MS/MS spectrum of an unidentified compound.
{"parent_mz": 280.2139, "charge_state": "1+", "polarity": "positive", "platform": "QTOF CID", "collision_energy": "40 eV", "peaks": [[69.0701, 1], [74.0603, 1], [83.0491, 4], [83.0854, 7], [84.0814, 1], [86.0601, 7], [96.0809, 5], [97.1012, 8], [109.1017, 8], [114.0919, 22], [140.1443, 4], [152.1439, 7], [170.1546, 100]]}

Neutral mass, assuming [M+H]+: 280.2139 - 1.0073 = 279.2066 Da.
Considering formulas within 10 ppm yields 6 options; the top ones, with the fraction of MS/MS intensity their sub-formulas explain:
C11H26FN5O2 -1.5 ppm, 86%
C14H25N5O +2.6 ppm, 100%
C12H30N3O2P -3.4 ppm, 86%
Top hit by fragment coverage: C14H25N5O [+2.6 ppm, RDBE 5]
Fragments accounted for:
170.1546 C10H20NO+, loss of C4H6N4
152.1439 C10H18N+, loss of C4H8N4O
140.1443 C9H18N+, loss of C5H8N4O
114.0919 C6H12NO+, loss of C8H14N4
109.1017 C8H13+, loss of C6H13N5O
97.1012 C7H13+, loss of C7H13N5O
96.0809 C6H10N+, loss of C8H16N4O
86.0601 C4H8NO+, loss of C10H18N4
83.0854 C6H11+, loss of C8H15N5O
The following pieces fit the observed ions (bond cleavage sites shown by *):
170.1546 *CN1CCC(C(C)(C)C)C(O)C1
152.1439 *CN1CCC(C(C)(C)C)C(*)C1
140.1443 *C1CN(*)CCC1C(C)(C)C
114.0919 *CN1CCC(*)C(O)C1
It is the C14H25N5O compound drawn as CC(C)(C)C1CCN(Cc2nnnn2C2CC2)CC1O.
